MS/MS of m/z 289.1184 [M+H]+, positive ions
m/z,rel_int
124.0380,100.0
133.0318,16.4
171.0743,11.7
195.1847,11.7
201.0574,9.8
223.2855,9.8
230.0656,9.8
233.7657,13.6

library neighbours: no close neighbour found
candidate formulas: C15H16N2O4 (+0.4 ppm), C11H20F3O3P (+3.2 ppm), C12H23ClF2OS (-5.2 ppm), C9H18F2N2O6 (-7.5 ppm), C9H21ClN2O6 (+8.0 ppm); 38 CHNOPSFCl formulas within 10 ppm
formula: C15H16N2O4
precursor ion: C15H17N2O4+
fragments: 230.0656 C12H10N2O3+; 171.0743 C7H11N2O3+; 124.0380 C6H6NO2+
smiles: c1ccccc1CC(NC(=O)c1oc(C)nc1C)C(=O)O
instrument: Bruker timsTOF Pro 2
collision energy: 40 eV
ccs: 250.3
